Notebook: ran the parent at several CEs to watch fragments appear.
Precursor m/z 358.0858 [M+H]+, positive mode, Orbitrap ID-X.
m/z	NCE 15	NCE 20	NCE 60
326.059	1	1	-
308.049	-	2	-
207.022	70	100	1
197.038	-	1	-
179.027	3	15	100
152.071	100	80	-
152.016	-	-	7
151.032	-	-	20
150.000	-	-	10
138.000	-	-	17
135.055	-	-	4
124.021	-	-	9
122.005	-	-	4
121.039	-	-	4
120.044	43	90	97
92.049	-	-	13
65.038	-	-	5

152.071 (C8H10NO2+) rules the low-energy spectrum, and 179.027 (C8H7N2OS+) rules the high-energy one.
For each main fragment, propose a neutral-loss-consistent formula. 207.022 C9H7N2O2S+, 179.027 C8H7N2OS+, 152.071 C8H10NO2+, 151.032 C7H7N2S+, 150.000 C7H4NOS+, 138.000 C6H4NOS+, 120.044 C7H6NO+, 92.049 C6H6N+. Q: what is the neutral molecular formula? C17H15N3O4S. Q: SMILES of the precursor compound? COC(=O)c1ccccc1NC(=O)CSc1[nH]c(=O)cc(C)c1C#N.
